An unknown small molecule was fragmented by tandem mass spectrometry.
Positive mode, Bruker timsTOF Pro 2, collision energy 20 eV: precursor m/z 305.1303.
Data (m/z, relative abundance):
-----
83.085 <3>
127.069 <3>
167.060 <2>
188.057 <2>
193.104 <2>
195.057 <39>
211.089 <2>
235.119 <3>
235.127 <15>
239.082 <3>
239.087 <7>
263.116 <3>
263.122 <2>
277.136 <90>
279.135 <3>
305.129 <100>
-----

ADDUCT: [M+Na]+
PRECURSOR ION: C14H22N2NaO2S+
FORMULA: C14H22N2O2S
GROUPS: urea, thiophene
SMILES: Cc1cscc1NC(=O)NCCCC1CCCCO1
